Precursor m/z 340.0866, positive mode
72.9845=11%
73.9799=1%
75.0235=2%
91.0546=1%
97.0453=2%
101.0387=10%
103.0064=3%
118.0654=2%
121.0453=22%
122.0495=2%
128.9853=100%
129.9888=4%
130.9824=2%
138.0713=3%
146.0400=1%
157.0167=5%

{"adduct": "[M+H]+", "neutral_mass": "339.0786", "candidate_formulas": "C15H15ClFN3O3 (+2.1 ppm), C15H15ClF5N (-5.9 ppm), C13H23ClNO3PS (-9.3 ppm); 91 CHNOPSFCl formulas within 10 ppm", "formula": "C15H15ClFN3O3", "precursor_ion": "C15H16ClFN3O3+", "rdbe": "9", "groups": "carboxylic acid; amide; benzene ring; pyrazole; aryl fluoride; aryl chloride", "smiles": "CCn1ncc(Cl)c1C(=O)NCC(C(=O)O)c1ccc(F)cc1", "instrument": "Bruker timsTOF Pro 2", "collision_energy": "60 eV", "ccs": "256.9"}
